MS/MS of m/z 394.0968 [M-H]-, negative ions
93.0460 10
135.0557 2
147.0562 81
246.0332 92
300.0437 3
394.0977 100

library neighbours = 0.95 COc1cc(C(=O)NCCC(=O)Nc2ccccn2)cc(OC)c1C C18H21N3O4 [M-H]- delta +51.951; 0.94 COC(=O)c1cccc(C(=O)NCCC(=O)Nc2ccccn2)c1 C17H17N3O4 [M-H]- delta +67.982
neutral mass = 395.1037
candidate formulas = C21H18ClN3O3 (+1.0 ppm), C16H27Cl2N3S2 (+4.4 ppm), C11H26NO10PS (+6.5 ppm); 167 CHNOPSFCl formulas within 10 ppm
formula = C21H18ClN3O3
precursor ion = C21H17ClN3O3-
groups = amide, benzene ring, pyridine, aryl chloride
smiles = O=C(CCNC(=O)c1ccc(Oc2cccc(Cl)c2)cc1)Nc1ccccn1
instrument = Bruker timsTOF Pro 2
collision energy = 20 eV
ccs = 200.8
